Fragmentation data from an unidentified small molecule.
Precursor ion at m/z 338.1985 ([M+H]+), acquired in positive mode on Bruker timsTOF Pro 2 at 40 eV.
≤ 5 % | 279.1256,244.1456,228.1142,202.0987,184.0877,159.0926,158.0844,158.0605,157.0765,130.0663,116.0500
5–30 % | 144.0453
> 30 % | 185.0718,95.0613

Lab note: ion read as [M+H]+, so M = 338.1985 - 1.0073 = 337.1912 Da.
Exam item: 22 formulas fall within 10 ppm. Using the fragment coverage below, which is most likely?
C11H25ClFN9 +2.0 ppm, 53%
C17H28N3O2P -2.0 ppm, 56%
C19H23N5O +2.9 ppm, 58%
C12H28N5O4P +9.9 ppm, 45%
Fragment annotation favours C19H23N5O, with a +2.9 ppm error and RDBE of 11.
Here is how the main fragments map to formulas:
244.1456 C14H18N3O+, loss of C5H6N2
185.0718 C11H9N2O+, loss of C8H15N3
159.0926 C10H11N2+, loss of C9H13N3O
95.0613 C5H7N2+, loss of C14H17N3O
Substructure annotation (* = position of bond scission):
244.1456 *N(C(=O)c1cn(-c2ccccc2)nc1C)C(C)C
185.0718 *C(=O)c1cn(-c2ccccc2)nc1C
159.0926 *c1cn(-c2ccccc2)nc1C
95.0613 *Cc1cnn(C)c1
Output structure Cc1nn(-c2ccccc2)cc1C(=O)N(Cc1cnn(C)c1)C(C)C, formula C19H23N5O.
